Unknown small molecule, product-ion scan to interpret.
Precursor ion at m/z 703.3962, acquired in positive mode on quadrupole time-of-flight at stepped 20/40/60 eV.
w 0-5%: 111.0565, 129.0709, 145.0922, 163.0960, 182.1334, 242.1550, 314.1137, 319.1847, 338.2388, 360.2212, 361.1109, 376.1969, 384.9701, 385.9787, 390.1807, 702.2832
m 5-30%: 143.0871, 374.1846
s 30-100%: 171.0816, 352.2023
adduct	[2M+H]+
formula	C21H25N3O2
groups	amide; benzene ring
smiles	CC(C)C(NC(=O)C1CC12CCc1ccccc12)c1nc(C2CC2)no1
